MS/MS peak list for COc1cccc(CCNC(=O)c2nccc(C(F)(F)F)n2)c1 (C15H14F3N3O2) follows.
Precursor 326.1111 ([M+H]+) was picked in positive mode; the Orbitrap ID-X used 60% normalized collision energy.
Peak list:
77.0382 0.04
79.0539 0.37
91.0539 0.03
95.0488 0.05
103.0539 0.28
105.0695 1.00
120.0567 0.15
135.0801 0.53
165.0268 0.06
171.0554 0.02
174.0274 0.02
193.0220 0.03
